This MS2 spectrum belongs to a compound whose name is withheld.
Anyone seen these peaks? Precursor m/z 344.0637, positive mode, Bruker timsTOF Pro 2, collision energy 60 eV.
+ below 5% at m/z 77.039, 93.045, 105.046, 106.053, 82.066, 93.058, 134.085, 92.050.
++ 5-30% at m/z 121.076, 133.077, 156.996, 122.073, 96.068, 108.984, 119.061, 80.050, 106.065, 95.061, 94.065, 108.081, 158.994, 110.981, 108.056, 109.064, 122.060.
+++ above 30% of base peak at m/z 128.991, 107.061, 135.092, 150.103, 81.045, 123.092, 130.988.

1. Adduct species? [M+H]+
2. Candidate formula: C14H15ClFN3O2S
3. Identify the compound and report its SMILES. O=S(=O)(NCc1cnn2c1CCCC2)c1cc(F)ccc1Cl
